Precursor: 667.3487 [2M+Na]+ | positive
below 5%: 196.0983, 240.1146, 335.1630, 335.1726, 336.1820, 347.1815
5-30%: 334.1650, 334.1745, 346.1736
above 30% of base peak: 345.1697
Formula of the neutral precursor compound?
C19H22N4O
Molecular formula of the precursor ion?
C38H44N8NaO2+
rdbe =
11
Deduced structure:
CCN(C)c1ccc(C(=O)N(CCC#N)Cc2ccccn2)cc1
MS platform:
Bruker timsTOF Pro 2
CE:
60 eV
Collision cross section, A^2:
264.9
